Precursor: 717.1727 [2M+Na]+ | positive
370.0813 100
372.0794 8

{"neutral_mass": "347.0915", "formula": "C14H16F3N3O2S", "instrument": "Bruker timsTOF Pro 2", "collision_energy": "40 eV", "ccs": "241.0"}
